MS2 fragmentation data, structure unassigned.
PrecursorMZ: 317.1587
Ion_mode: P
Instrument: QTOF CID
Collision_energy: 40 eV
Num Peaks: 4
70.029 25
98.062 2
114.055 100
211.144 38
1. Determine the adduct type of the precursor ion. [M+Na]+
2. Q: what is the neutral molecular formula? C14H22N4O3
3. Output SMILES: Cc1nc(C2CCCCCN2C(=O)N2CCOCC2)no1
4. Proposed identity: 2-(5-methyl-1,2,4-oxadiazol-3-yl)-1-(morpholine-4-carbonyl)azepane
